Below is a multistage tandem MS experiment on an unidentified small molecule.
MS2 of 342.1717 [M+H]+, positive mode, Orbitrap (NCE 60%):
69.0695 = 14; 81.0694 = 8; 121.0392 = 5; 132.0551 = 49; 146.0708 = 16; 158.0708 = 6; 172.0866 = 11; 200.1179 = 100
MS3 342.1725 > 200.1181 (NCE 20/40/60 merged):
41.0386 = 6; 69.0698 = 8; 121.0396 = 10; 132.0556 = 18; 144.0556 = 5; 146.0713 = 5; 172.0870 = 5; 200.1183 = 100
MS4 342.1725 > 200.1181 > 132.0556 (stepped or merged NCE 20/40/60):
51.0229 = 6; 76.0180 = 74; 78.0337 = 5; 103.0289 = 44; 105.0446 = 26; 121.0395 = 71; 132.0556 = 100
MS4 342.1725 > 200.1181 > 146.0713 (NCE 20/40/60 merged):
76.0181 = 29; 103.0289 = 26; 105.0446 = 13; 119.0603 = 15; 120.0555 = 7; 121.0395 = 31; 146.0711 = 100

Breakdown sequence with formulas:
C18H21FN5O+ -(C6H7FN2O)-> C12H14N3+ -(C5H8)-> C7H6N3+
C18H21FN5O+ -(C6H7FN2O)-> C12H14N3+ -(C4H6)-> C8H8N3+
Q: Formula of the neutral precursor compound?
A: C18H20FN5O
Q: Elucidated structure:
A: c1(F)c(C)nc(C)nc1OCC1CCN(c2cc(C#N)ccn2)CC1
Q: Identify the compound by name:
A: 2-(4-{[(5-fluoro-2,6-dimethylpyrimidin-4-yl)oxy]methyl}piperidin-1-yl)pyridine-4-carbonitrile
